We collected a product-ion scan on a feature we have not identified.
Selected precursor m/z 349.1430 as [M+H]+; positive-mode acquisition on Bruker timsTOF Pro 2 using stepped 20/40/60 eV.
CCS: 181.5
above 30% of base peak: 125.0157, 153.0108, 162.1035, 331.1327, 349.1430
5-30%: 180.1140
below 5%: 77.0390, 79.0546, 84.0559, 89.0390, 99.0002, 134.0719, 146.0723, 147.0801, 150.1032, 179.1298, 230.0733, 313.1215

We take [M+H]+, so the intact neutral weighs 349.1430 - 1.0073 = 348.1357 Da.
With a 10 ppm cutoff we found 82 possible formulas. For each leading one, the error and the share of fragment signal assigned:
C14H24N2O6S +0.6 ppm, 100%
C17H21ClN4O2 +1.2 ppm, 99%
C16H21N4O3P +1.7 ppm, 100%
C17H21ClN4O2 and C14H24N2O6S tie on the fragments. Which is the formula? C17H21ClN4O2 (+1.2 ppm, RDBE 9).
With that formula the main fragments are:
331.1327 C17H20ClN4O+, loss of water (H2O)
180.1140 C9H14N3O+, loss of C8H8ClNO
153.0108 C8H6ClO+, loss of C9H16N4O
125.0157 C7H6Cl+, loss of C10H16N4O2; chlorobenzyl
89.0390 C7H5+, loss of C10H17ClN4O2
84.0559 C3H6N3+, loss of C14H16ClNO2
For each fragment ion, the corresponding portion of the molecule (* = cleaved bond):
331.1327 *C1CC(c2nncn2C)CC1CNC(=O)c1cccc(C)c1Cl
180.1140 *CC1CC(c2nncn2C)CC1O
153.0108 *C(=O)c1cccc(C)c1Cl
125.0157 *c1cccc(C)c1Cl
Annotation: Cc1cccc(C(=O)NCC2CC(c3nncn3C)CC2O)c1Cl, C17H21ClN4O2
